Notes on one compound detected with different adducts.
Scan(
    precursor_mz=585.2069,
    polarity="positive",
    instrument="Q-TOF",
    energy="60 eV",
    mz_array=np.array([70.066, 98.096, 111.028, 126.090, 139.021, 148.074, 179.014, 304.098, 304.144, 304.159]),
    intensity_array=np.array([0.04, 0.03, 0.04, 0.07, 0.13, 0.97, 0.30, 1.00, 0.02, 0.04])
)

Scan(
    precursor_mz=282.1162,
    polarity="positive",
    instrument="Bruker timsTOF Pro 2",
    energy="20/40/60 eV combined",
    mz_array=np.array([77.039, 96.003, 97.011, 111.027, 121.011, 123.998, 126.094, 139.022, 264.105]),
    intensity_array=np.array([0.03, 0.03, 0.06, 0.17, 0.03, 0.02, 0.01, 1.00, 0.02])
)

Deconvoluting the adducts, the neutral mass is 281.1088 from 585.2069 as [2M+Na]+, 281.1089 from 282.1162 as [M+H]+.
Which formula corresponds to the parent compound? C14H19NO3S. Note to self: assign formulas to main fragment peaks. from the [2M+Na]+ precursor, 304.098 C14H19NNaO3S+; 148.074 C7H11NNaO+; 139.021 C7H7OS+; 126.090 C7H12NO+; 70.066 C4H8N+. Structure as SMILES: c1cc(CC)c(C(=O)N(CC(C)C(=O)O)C2CC2)s1.
